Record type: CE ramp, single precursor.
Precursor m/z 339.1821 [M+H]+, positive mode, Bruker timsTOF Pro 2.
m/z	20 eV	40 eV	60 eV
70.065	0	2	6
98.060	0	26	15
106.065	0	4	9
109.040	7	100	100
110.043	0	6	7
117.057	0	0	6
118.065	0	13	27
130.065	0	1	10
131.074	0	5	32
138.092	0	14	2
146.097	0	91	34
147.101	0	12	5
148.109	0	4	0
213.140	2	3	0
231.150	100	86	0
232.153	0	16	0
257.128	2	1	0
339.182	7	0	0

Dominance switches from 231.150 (C14H19N2O+) to 109.040 (C5H5N2O+) across the collision energy range.
formula: C19H22N4O2
smiles: c1(C(=O)N2CC(CCN3CCCC3=O)c3ccccc32)cn[nH]c1C
